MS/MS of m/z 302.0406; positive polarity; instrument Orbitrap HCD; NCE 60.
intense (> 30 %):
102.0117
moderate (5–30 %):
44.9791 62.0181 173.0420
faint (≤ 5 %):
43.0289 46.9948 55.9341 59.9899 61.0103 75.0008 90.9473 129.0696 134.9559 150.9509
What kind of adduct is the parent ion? [M+H]+
What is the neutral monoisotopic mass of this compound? 301.0344
Formula, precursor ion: C14H12N3OS2+
Key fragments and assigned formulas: 173.0420 C11H9S+, 102.0117 C2H4N3S+, 44.9791 CHS+
Calculated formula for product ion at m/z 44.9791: CHS+
Loss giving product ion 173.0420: C3H3N3OS
Composition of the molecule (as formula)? C14H11N3OS2
Unsaturation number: 11
Functional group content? amide; thioether; benzene ring
Give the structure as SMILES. O=C(CSc1ccc2ccccc2c1)Nc1nncs1
